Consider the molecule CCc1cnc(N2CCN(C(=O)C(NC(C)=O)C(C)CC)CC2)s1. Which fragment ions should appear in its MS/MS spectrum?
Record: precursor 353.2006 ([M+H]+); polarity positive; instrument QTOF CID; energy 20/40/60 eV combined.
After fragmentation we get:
86.097	22
128.108	17
129.049	3
155.065	20
156.102	3
198.107	100
353.202	33
